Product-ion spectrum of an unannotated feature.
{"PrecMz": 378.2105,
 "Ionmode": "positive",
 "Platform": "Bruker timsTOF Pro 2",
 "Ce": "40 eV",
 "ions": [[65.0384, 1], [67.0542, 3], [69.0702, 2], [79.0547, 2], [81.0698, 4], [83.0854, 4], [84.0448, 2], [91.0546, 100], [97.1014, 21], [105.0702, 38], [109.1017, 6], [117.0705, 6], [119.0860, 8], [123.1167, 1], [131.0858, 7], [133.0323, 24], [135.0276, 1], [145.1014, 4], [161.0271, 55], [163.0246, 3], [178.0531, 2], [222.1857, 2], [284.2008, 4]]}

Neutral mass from [M+H]+: 378.2105 - 1.0073 = 377.2032 Da.
Mass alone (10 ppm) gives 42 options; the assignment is C21H31NO3S, error +2.0 ppm, RDBE 7.
Taking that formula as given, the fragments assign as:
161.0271 C6H9O3S+, loss of C15H23N
133.0323 C5H9O2S+, loss of C16H23NO
105.0702 C8H9+, loss of C13H23NO3S
97.1014 C7H13+, loss of C14H19NO3S
91.0546 C7H7+, loss of C14H25NO3S; benzyl/tropylium
Assign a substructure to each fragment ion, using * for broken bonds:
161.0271 *C(=O)CC1CCS(=O)(=O)C1
133.0323 *CC1CCS(=O)(=O)C1
105.0702 *C(*)Cc1ccccc1
97.1014 *CC1CCCCC1
Our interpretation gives N-(1-cyclohexyl-3-phenylpropan-2-yl)-2-(1,1-dioxo-1lambda6-thiolan-3-yl)acetamide (C21H31NO3S): C1CCCC(CC(Cc2ccccc2)NC(=O)CC2CCS(=O)(=O)C2)C1
